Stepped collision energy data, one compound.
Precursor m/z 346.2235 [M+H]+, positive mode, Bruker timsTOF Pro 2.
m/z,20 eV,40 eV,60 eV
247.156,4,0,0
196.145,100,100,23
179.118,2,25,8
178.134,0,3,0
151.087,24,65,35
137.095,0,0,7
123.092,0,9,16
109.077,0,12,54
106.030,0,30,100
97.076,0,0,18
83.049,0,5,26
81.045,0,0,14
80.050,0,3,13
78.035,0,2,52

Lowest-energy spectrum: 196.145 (C10H18N3O+) on top. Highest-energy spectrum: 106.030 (C6H4NO+) on top.
Which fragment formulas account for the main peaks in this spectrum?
196.145 C10H18N3O+; 179.118 C10H15N2O+; 151.087 C8H11N2O+; 123.092 C7H11N2+; 109.077 C6H9N2+; 106.030 C6H4NO+; 97.076 C5H9N2+; 83.049 C5H7O+
Deduce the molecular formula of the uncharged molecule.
C18H27N5O2
What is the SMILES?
CCn1cc(C2OCCCC2NCc2ccc(C(=O)N(C)C)[nH]2)cn1
